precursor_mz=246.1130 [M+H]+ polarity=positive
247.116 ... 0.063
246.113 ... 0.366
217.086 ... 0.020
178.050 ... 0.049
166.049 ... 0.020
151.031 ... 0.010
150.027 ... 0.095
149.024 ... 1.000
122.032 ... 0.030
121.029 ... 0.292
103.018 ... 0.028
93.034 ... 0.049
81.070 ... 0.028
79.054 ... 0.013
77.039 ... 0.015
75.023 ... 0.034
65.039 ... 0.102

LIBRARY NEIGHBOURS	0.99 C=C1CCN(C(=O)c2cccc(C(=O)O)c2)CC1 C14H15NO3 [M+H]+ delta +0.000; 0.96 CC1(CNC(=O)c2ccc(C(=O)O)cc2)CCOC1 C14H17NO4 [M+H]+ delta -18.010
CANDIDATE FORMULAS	C14H15NO3 (+2.2 ppm), C12H17F2NS (+3.0 ppm), C7H12FN7O2 (+8.5 ppm); 12 CHNOPSFCl formulas within 10 ppm
FORMULA	C14H15NO3
RDBE	8
NAME	4-(4-methylidenepiperidine-1-carbonyl)benzoic acid
SMILES	C1CC(=C)CCN1C(=O)c1ccc(C(=O)O)cc1
INSTRUMENT	Bruker timsTOF Pro 2
COLLISION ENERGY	20/40/60 eV combined
CCS	156.9
